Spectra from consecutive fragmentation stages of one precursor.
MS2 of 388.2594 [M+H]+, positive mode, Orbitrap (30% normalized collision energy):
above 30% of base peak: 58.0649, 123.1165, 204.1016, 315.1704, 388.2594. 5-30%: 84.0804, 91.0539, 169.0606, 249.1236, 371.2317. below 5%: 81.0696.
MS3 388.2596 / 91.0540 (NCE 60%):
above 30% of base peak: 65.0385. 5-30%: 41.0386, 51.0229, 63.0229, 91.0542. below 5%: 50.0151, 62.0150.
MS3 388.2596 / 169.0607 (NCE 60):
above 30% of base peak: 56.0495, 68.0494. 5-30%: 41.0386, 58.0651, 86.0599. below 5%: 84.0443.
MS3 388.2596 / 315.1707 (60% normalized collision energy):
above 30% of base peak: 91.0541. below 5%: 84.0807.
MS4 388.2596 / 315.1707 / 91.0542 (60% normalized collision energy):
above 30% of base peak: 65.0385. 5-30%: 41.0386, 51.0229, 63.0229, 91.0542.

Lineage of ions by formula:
C22H34N3O3+, minus C15H27N3O3 gives C7H7+
C22H34N3O3+, minus C15H25N gives C7H9N2O3+
C22H34N3O3+, minus C4H11N gives C18H23N2O3+, minus C11H16N2O3 gives C7H7+
formula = C22H33N3O3
smiles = CC1OCC(=O)N(Cc2ccccc2)C1C(=O)NC1CC(C)(C)NC(C)(C)C1
